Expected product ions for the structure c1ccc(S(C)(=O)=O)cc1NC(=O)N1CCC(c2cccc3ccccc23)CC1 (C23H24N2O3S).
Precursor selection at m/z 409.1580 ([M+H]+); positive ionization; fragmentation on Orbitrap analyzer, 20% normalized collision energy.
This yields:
mz,intensity
56.0494,22
84.0806,412
110.0598,27
167.0854,22
193.1013,29
210.0916,39
212.1433,999
220.1123,28
238.1226,352
239.0485,71
281.0955,352
409.1576,689
